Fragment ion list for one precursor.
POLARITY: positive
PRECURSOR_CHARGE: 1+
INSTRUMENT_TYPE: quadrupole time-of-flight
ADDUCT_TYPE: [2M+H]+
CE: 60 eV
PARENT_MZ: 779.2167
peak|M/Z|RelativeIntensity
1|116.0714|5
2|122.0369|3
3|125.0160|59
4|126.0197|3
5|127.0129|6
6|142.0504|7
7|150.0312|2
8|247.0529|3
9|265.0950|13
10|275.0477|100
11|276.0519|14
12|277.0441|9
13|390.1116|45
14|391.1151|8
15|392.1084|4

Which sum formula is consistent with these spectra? C20H20ClNO5
Structure, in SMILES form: COc1cc(C(=O)N2CCC(C(=O)O)C2)ccc1OCc1ccc(Cl)cc1
